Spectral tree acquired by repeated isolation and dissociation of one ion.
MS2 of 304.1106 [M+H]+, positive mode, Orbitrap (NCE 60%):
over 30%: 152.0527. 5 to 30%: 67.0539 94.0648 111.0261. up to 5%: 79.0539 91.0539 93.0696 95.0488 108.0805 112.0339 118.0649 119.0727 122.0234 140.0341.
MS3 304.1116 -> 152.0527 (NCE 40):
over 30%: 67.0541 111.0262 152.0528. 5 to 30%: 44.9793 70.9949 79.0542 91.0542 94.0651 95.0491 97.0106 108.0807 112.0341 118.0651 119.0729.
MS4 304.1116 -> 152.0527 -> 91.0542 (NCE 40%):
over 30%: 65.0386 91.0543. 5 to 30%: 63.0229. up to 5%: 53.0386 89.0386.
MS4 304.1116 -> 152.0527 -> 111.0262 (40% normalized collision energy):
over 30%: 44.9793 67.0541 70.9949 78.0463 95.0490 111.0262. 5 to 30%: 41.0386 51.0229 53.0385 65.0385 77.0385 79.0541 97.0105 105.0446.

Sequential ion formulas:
C15H18N3O2S+ -(C7H8N2O2)-> C8H10NS+ -(CH3NS)-> C7H7+
C15H18N3O2S+ -(C7H8N2O2)-> C8H10NS+ -(C2H3N)-> C6H7S+
formula	C15H17N3O2S
smiles	CN(Cc1nc2c(s1)CCCC2)C(=O)c1ccc[nH]c1=O
